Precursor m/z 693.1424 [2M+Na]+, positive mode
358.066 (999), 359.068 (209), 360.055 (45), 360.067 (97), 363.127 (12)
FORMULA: C15H17N3O2S2
FRAGMENTS: 358.066 C15H17N3NaO2S2+
INSTRUMENT: Bruker timsTOF Pro 2
COLLISION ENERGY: 20/40/60 eV combined
CCS: 239.4
